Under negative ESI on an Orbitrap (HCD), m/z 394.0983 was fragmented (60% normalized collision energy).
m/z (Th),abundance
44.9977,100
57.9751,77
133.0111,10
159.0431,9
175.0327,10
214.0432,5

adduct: [M+HCOO]-
neutral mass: 349.0997
candidate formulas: C18H15N5OS (+1.0 ppm), C11H21F2NO7S (-1.7 ppm), C10H19F3N3O5P (-3.9 ppm); 41 CHNOPSFCl formulas within 5 ppm
formula: C18H15N5OS
name: N-({2-METHYL-6-PHENYLIMIDAZO[2,1-B][1,3,4]THIADIAZOL-5-YL}METHYL)PYRIDINE-3-CARBOXAMIDE
smiles: Cc1nn2c(CNC(=O)c3cccnc3)c(-c3ccccc3)nc2s1
